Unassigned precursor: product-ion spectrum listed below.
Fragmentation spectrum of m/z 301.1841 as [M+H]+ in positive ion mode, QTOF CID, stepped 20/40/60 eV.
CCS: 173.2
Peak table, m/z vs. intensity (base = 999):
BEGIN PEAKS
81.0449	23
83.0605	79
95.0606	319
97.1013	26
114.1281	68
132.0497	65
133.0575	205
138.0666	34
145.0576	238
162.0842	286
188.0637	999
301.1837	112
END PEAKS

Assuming [M+H]+, subtracting the adduct gives 301.1841 - 1.0073 = 300.1768 Da for the neutral.
Within 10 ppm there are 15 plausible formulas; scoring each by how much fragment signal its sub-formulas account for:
C9H20N10O2 -0.8 ppm, 23%
C14H22F2N4O +2.2 ppm, 100%
C14H25FN4S -5.2 ppm, 34%
C17H21FN4 +6.0 ppm, 34%
C7H19F3N10 +7.3 ppm, 31%
With C14H22F2N4O, the peak at m/z 145.0576 becomes C6H7F2N2+; with C17H21FN4 it stays unassigned.
Since C14H22F2N4O explains more fragment intensity than any rival, it was chosen (+2.2 ppm, RDBE 5).
Annotated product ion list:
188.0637 C7H8F2N3O+, loss of C7H15N
162.0842 C6H10F2N3+, loss of C8H13NO
145.0576 C6H7F2N2+, loss of C8H16N2O
133.0575 C5H7F2N2+, loss of C9H16N2O
95.0606 C5H7N2+, loss of C9H16F2N2O
Match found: C14H22F2N4O / n1ccn(C(F)F)c1CCNC(=O)NCC1(C)CCCC1
